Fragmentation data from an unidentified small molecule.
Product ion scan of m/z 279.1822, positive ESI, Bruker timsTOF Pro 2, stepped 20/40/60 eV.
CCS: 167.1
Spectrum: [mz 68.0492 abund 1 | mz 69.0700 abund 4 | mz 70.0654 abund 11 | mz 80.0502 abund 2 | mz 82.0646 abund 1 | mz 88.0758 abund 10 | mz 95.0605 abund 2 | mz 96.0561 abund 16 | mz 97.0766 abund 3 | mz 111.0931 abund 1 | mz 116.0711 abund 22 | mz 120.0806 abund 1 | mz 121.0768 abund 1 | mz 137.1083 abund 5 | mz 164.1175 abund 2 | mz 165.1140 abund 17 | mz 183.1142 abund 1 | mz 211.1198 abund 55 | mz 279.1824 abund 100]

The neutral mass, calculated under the [M+H]+ assumption, is 279.1822 - 1.0073 = 278.1749 Da.
The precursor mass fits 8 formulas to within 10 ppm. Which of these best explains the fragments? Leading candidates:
C11H23FN4O3 -1.8 ppm, 87%
C14H22N4O2 +2.3 ppm, 100%
C12H27N2O3P -3.6 ppm, 96%
Going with C14H22N4O2 here - most fragments fit it, +2.3 ppm off, RDBE 6.
Fragments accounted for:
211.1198 C9H15N4O2+, loss of C5H8
165.1140 C8H13N4+, loss of C6H10O2
116.0711 C5H10NO2+, loss of C9H13N3
96.0561 C4H6N3+, loss of C10H17NO2
88.0758 C4H10NO+, loss of C10H13N3O
70.0654 C4H8N+, loss of C10H15N3O2
69.0700 C5H9+, loss of C9H14N4O2
Compound: CCC(C(=O)O)N1CCc2nnn(C3CC(C)C3)c2C1; Formula: C14H22N4O2
